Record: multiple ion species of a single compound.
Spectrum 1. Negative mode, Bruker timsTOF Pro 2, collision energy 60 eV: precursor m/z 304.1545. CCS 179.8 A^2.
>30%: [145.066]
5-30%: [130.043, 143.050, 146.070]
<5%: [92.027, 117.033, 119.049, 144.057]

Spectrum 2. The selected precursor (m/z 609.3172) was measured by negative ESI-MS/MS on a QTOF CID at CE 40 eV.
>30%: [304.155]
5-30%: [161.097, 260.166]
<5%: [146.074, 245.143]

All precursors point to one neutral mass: 305.1618 from 304.1545 as [M-H]-; 305.1622 from 609.3172 as [2M-H]-.
Formula	C17H23NO4
Fragments	from the [M-H]- precursor, 145.066 C10H9O-, 143.050 C10H7O-, 130.043 C9H6O-, 119.049 C8H7O-
Name	1-butyl-2-(4-methoxyphenyl)-6-oxopiperidine-3-carboxylic acid
Smiles	CCCCN1C(=O)CCC(C(=O)O)C1c1ccc(OC)cc1
